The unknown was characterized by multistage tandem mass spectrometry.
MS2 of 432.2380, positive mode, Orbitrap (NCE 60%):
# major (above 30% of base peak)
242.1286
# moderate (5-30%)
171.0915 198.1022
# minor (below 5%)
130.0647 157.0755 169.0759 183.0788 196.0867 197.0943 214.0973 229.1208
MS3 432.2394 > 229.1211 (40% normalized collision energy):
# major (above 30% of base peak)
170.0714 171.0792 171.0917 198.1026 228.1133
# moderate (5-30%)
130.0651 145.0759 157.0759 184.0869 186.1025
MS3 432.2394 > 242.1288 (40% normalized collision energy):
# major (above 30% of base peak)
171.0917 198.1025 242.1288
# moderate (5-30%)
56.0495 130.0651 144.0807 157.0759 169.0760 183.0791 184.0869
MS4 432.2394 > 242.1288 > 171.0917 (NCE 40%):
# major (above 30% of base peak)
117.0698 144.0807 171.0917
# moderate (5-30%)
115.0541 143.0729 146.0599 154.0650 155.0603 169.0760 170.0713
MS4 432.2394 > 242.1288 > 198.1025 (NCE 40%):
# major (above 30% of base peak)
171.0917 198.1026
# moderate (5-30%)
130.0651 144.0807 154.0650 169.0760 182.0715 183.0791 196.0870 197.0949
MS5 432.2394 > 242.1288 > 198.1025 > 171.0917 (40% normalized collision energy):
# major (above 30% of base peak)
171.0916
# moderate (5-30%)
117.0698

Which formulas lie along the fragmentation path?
C25H30N5O2+ -(C11H14N2O)-> C14H16N3O+ -(C3H5NO)-> C11H11N2+
C25H30N5O2+ -(C11H14N2O)-> C14H16N3O+ -(C2H4O)-> C12H12N3+ -(CHN)-> C11H11N2+
Anyone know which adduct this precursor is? [M+H]+
Which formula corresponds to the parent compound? C25H29N5O2
Q: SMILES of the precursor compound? O=C(Cn1cc(-c2ccccc2)c(N2CCOCC2)n1)N1CCN(c2ccccc2)CC1
